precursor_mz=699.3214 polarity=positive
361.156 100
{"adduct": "[2M+Na]+", "formula": "C17H26N2O3S", "instrument": "Bruker timsTOF Pro 2", "collision_energy": "40 eV", "ccs": "233.3"}
